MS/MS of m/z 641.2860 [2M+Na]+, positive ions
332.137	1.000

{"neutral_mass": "309.1477", "formula": "C18H19N3O2", "precursor_ion": "C36H38N6NaO4+", "instrument": "Bruker timsTOF Pro 2", "collision_energy": "20 eV", "ccs": "255.2"}
